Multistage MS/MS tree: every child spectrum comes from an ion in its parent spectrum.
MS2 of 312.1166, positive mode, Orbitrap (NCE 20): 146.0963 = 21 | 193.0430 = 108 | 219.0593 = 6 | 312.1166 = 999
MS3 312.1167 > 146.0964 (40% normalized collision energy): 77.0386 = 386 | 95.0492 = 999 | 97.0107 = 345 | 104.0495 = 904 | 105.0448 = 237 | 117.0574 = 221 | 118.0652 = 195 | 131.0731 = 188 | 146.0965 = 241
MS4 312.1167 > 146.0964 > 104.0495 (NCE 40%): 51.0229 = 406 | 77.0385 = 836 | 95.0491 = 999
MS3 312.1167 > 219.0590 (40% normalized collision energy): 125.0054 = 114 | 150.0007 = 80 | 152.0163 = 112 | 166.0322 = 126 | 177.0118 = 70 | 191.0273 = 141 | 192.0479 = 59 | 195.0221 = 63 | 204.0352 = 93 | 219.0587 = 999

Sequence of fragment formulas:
C17H18N3OS+ -(C7H6N2OS)-> C10H12N+ -(C3H6)-> C7H6N+
C17H18N3OS+ -(C6H7N)-> C11H11N2OS+
adduct	[M+H]+
formula	C17H17N3OS
smiles	Oc1ccc2nc(N3CCN(c4ccccc4)CC3)sc2c1
name	2-(4-phenylpiperazin-1-yl)benzo[d]thiazol-6-ol
